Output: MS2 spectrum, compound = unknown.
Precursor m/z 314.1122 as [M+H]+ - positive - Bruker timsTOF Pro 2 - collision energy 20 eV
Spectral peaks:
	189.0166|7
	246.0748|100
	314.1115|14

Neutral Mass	313.1038
Precursor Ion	C14H15F3N3O2+
Fragments	246.0748 C11H11F3NO2+, 189.0166 C8H4F3O2+
Formula	C14H14F3N3O2
Rdbe	8
Groups	amide, benzene ring, imidazole, trifluoromethyl
Smiles	O=C(NCCCn1ccnc1)c1ccc(OC(F)(F)F)cc1
